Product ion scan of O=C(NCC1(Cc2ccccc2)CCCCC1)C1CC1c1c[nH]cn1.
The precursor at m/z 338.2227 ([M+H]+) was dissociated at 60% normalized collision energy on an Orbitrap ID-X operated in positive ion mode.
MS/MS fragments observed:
strong (>30%): 80.0491 [C5H6N+] 91.0538 [C7H7+] 107.0599 [C6H7N2+]
medium (5-30%): 53.0383 [C4H5+] 105.0695 [C8H9+] 135.0549 [C7H7N2O+]
weak (<5%): 55.0540 [C4H7+] 68.0491 [C4H6N+] 83.0852 [C6H11+] 106.0521 [C6H6N2+]
